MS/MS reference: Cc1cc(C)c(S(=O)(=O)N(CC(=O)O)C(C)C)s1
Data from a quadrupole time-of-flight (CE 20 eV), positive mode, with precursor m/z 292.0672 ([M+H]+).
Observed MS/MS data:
strong (>30%): 174.989 [C6H7O2S2+]
medium (5-30%): 72.082 [C4H10N+] 111.027 [C6H7S+] 127.022
weak (<5%): 222.026 [C7H12NO3S2+]
